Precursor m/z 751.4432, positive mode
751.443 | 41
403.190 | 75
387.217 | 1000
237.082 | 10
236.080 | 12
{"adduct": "[2M+Na]+", "formula": "C22H28N4O", "fragments": "387.217 C22H28N4NaO+", "smiles": "C1C2CC3CC(C2)CN(C(=O)Nc2cc(C)nn2Cc2ccccc2)C1C3", "instrument": "Bruker timsTOF Pro 2", "collision_energy": "20/40/60 eV combined", "ccs": "267.9"}
